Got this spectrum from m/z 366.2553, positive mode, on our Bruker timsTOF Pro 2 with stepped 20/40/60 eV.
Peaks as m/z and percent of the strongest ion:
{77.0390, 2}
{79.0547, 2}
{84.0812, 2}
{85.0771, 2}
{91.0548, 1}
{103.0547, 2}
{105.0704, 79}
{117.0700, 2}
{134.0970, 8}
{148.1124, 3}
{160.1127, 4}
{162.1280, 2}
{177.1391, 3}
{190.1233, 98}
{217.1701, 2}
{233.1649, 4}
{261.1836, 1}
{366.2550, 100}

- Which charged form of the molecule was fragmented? [M+H]+
- Provide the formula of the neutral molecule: C23H31N3O
- What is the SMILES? Cc1ccccc1CC(=O)NCCCN1CCN(C)CC1c1ccccc1
